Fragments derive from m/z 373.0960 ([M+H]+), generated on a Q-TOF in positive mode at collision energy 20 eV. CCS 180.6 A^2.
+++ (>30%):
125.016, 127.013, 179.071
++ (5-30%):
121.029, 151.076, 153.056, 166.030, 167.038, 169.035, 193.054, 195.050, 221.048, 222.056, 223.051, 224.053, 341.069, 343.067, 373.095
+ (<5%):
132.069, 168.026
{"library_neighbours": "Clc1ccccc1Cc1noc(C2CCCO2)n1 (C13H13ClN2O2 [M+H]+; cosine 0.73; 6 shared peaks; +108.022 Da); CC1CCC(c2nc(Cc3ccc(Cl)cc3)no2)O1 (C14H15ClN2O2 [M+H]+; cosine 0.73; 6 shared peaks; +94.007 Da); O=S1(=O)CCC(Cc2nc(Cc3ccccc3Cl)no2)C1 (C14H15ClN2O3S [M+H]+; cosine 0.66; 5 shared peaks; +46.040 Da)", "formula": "C19H17ClN2O4", "fragments": "341.069 C18H14ClN2O3+; 221.048 C11H10ClN2O+; 193.054 C10H10ClN2+; 179.071 C10H11O3+; 167.038 C8H8ClN2+; 166.030 C11H4NO+; 153.056 C8H9O3+; 125.016 C7H6Cl+", "neutral_losses": "CH4O (methanol) to 341.069", "smiles": "COC(=O)c1ccc(OC(C)c2nc(Cc3ccc(Cl)cc3)no2)cc1"}
